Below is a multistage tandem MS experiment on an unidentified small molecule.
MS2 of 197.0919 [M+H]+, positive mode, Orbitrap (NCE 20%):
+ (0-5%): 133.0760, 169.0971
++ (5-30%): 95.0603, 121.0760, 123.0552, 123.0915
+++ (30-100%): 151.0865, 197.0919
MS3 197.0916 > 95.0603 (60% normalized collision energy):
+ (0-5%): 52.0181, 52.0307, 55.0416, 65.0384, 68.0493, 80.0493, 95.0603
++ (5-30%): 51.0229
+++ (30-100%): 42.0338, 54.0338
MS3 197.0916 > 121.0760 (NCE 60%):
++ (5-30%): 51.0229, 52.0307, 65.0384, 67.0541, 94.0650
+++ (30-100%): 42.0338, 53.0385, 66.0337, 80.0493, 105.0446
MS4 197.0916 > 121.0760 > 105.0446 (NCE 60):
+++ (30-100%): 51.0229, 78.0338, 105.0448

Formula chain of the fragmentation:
C9H13N2O3+ -(C4H6O3)-> C5H7N2+
C9H13N2O3+ -(C2H4O3)-> C7H9N2+ -(CH4)-> C6H5N2+
What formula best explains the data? C9H12N2O3. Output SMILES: Cn1cc(C2CCOC2C(=O)O)cn1.
